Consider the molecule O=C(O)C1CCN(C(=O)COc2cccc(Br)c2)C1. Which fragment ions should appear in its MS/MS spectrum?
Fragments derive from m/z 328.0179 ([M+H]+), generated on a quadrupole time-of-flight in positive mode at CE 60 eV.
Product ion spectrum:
+ <5%: 75.024 [C6H3+], 110.061 [C6H8NO+], 184.959 [C7H6BrO+] | ++ 5-30%: 70.065 [C4H8N+], 76.031 [C6H4+], 78.048 [C6H6+], 87.032 [C3H5NO2+], 114.055 [C5H8NO2+], 128.071 [C6H10NO2+] | +++ >30%: 112.076 [C6H10NO+], 154.950 [C6H4Br+]
